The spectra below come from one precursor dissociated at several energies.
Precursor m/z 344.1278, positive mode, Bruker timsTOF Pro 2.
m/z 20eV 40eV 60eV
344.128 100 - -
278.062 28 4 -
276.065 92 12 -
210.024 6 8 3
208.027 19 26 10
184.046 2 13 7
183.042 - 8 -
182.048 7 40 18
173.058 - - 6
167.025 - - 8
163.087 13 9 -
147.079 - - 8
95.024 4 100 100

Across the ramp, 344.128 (C17H19ClN5O+) is the base peak at the low end and 95.024 (C4H3N2O+) at the high end.
Adduct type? [M+H]+
Assigned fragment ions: 276.065 C12H11ClN5O+; 208.027 C9H7ClN3O+; 182.048 C8H9ClN3+; 163.087 C9H11N2O+; 95.024 C4H3N2O+
Best-fit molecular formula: C17H18ClN5O
Compound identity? N-(5-chloro-1-methyl-1H-1,3-benzodiazol-2-yl)-1-cyclopentyl-1H-pyrazole-5-carboxamide
Canonical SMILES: Cn1c(NC(=O)c2ccnn2C2CCCC2)nc2cc(Cl)ccc21
